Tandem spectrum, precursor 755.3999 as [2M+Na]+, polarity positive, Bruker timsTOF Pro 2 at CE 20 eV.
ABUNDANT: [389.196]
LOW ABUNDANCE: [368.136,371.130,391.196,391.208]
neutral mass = 366.2056
formula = C21H26N4O2
